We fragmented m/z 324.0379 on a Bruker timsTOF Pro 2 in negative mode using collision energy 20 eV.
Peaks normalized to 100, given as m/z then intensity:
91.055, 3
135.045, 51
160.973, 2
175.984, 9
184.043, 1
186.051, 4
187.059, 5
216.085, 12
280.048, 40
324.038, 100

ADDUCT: [M-H]-
PRECURSOR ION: C14H14NO4S2-
FORMULA: C14H15NO4S2
RDBE: 8
GROUPS: carboxylic acid, sulfonamide, benzene ring, thiophene
SMILES: Cc1ccsc1S(=O)(=O)NCCc1ccc(C(=O)O)cc1
